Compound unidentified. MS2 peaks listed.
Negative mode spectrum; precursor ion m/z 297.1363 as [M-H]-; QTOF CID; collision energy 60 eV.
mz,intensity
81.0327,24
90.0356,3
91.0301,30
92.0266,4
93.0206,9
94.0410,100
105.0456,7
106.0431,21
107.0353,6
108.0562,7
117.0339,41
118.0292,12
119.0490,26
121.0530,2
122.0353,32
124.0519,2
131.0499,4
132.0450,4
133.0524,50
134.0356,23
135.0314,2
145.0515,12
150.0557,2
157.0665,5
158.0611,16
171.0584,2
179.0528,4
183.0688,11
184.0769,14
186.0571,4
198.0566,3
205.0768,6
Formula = C16H18N4O2
Groups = methoxy; tertiary amine; benzene ring; pyrrolidine; furan
Smiles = COC1CC(c2ncn[nH]2)N(Cc2coc3ccccc23)C1
